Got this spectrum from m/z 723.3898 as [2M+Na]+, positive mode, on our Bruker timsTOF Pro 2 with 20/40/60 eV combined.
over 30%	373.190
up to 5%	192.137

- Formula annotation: C19H27FN2O3
- Which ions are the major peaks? 373.190 C19H27FN2NaO3+
- Identify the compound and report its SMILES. O=C(NCc1ccc(CO)c(F)c1)N1CCC(C2CCCCO2)CC1
